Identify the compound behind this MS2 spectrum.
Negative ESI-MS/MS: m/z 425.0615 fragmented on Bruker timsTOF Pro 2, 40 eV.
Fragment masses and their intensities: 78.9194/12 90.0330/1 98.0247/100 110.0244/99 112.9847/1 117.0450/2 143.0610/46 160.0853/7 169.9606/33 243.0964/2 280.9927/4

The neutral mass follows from [M-H]- as 425.0615 + 1.0073 = 426.0688 Da.
Elemental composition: C20H19BrN4O2, -0.8 ppm, RDBE 13.
Annotated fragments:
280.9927 C11H10BrN2O2-, loss of C9H8N2
169.9606 C6H5BrN-, loss of C14H13N3O2
143.0610 C9H7N2-, loss of C11H11BrN2O2
110.0244 C5H4NO2-, loss of C15H14BrN3
98.0247 C4H4NO2-, loss of C16H14BrN3
78.9194 Br-, loss of C20H18N4O2; bromide
Putative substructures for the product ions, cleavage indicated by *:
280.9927 *NC(=O)C1CC(=O)N(c2ccccc2Br)C1
169.9606 *N(*)c1ccccc1Br
143.0610 *C(C)c1nc2ccccc2[nH]1
110.0244 *C(=O)C1CC(=O)N(*)C1
Everything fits N-[1-(1H-1,3-benzodiazol-2-yl)ethyl]-1-(2-bromophenyl)-5-oxopyrrolidine-3-carboxamide, C20H19BrN4O2, SMILES C(C)(NC(=O)C1CC(=O)N(c2ccccc2Br)C1)c1nc2ccccc2[nH]1.
